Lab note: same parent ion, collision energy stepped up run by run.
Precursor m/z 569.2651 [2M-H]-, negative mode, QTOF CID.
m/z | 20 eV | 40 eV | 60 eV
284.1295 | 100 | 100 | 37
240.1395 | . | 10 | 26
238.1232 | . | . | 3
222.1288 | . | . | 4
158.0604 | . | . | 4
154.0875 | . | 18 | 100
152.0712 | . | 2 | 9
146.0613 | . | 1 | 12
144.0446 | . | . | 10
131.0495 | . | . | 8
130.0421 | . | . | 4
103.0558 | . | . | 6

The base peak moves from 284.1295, C17H18NO3-, at the lowest energy to 154.0875, C8H12NO2-, at the highest.
1. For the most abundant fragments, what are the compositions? 284.1295 C17H18NO3-, 240.1395 C16H18NO-, 154.0875 C8H12NO2-, 146.0613 C9H8NO-
2. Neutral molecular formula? C17H19NO3
3. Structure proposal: O=C(O)C1CC12CCN(C(=O)C1Cc3ccccc31)CC2
4. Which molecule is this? 6-{bicyclo[4.2.0]octa-1,3,5-triene-7-carbonyl}-6-azaspiro[2.5]octane-1-carboxylic acid
